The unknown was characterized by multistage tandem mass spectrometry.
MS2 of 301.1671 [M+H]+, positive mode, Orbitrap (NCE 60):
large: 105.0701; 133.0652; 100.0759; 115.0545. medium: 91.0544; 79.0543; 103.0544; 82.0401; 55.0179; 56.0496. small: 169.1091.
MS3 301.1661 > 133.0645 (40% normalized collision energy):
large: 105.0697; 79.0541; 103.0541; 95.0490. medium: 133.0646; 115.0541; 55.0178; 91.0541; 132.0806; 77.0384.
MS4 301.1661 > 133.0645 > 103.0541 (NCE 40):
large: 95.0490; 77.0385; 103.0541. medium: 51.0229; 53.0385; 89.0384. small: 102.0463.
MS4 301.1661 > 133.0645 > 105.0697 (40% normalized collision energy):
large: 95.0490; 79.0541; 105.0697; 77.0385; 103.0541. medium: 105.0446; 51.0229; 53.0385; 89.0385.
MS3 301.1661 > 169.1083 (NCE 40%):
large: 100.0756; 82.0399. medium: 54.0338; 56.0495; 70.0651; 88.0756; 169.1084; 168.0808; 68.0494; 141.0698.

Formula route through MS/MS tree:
C16H21N4O2+ -(C7H12N4O)-> C9H9O+ -(CH2O)-> C8H7+
C16H21N4O2+ -(C7H12N4O)-> C9H9O+ -(CO)-> C8H9+
C16H21N4O2+ -(C9H8O)-> C7H13N4O+
- Chemical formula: C16H20N4O2
- Structure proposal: OC1c2ccccc2CC1n1cc(CN2CCOCC2)nn1
